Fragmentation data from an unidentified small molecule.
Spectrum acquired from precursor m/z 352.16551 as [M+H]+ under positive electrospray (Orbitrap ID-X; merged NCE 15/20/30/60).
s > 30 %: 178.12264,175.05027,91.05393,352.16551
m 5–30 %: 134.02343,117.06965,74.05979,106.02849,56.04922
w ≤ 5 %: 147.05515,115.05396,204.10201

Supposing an [M+H]+ ion, M works out to 352.16551 - 1.0073 = 351.1582 Da.
Of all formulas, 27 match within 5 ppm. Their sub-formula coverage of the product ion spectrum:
C20H21N3O3 -0.2 ppm, 100%
C14H22N7O2P +2.8 ppm, 100%
C17H22FN3O4 -3.4 ppm, 100%
Candidate C20H21N3O3 preferred (-0.2 ppm, RDBE 12); candidates such as C14H22N7O2P achieve the same coverage only with more heteroatom kinds.
Fragments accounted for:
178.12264 C11H16NO+, loss of C9H6N2O2
175.05027 C9H7N2O2+, loss of C11H15NO
147.05515 C8H7N2O+, loss of C12H15NO2
117.06965 C9H9+, loss of C11H13N3O3
106.02849 C6H4NO+, loss of C14H18N2O2
91.05393 C7H7+, loss of C13H15N3O3; benzyl/tropylium
74.05979 C3H8NO+, loss of C17H14N2O2
56.04922 C3H6N+, loss of C17H16N2O3
Candidate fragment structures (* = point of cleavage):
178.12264 *N1CCOC(Cc2ccccc2)C1
175.05027 *C(=O)Nc1ccc2oc(C)nc2c1
147.05515 *Nc1ccc2oc(C)nc2c1
117.06965 *CC(*)Cc1ccccc1
It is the C20H21N3O3 compound drawn as C(c1ccccc1)C1CN(C(=O)Nc2ccc3oc(C)nc3c2)CCO1.
